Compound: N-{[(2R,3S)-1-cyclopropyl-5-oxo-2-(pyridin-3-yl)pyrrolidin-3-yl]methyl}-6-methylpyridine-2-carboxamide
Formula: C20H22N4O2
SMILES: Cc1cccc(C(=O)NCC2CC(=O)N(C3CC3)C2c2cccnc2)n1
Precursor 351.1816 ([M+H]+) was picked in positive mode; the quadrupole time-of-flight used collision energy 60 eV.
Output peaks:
strong (>30%): 92.0501 [C6H6N+]
medium (5-30%): 118.0659 [C8H8N+] 130.0660 [C9H8N+] 117.0581 [C8H7N+] 120.0451 [C7H6NO+]
weak (<5%): 110.0605 [C6H8NO+]
